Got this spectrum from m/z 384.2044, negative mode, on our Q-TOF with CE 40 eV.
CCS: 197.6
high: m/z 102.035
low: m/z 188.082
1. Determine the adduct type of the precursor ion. [M+HCOO]-
2. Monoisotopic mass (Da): 339.2059
3. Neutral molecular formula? C19H25N5O
4. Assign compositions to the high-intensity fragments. 102.035 C7H4N-
5. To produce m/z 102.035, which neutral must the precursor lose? C13H22N4O3
6. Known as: 1-[1-(4-cyanophenyl)ethyl]-3-[(3,5-diethyl-1-methyl-1H-pyrazol-4-yl)methyl]urea
7. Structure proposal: CCc1nn(C)c(CC)c1CNC(=O)NC(C)c1ccc(C#N)cc1
